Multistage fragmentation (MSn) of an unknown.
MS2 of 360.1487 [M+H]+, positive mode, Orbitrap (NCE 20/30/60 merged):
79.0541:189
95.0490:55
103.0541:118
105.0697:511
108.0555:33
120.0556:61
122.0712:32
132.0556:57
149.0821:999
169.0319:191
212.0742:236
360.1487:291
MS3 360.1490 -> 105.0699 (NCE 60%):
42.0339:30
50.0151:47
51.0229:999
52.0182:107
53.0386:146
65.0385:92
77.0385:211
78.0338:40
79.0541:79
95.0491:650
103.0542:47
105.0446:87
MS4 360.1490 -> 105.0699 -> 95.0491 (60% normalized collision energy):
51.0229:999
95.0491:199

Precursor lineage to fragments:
C17H22N5O2S+ -(C9H13N5O2S)-> C8H9+
formula	C17H21N5O2S
smiles	Cc1cc2c(NC(C)c3cccc(S(=O)(=O)N(C)C)c3)nccn2n1
